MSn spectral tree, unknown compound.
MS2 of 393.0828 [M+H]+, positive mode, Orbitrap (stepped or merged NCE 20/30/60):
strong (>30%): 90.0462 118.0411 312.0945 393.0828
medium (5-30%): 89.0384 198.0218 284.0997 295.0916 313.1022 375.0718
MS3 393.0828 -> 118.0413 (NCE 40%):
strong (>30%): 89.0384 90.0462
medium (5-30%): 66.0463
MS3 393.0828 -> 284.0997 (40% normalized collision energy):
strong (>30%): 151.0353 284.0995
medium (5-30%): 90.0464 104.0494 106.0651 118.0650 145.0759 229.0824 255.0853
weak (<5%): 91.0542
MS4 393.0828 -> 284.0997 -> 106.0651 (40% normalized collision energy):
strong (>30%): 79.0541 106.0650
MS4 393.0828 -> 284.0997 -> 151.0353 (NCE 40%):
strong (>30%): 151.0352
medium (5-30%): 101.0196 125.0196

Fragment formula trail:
C17H15F2N4O3S+ -(CH3NO3S)-> C16H12F2N3+ -(C9H4F2N2)-> C7H8N+
Q: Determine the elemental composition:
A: C17H14F2N4O3S
Q: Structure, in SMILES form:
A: c1cc(C(=O)Nc2cc(-c3cc(F)cc(F)c3)[nH]n2)ccc1CS(N)(=O)=O
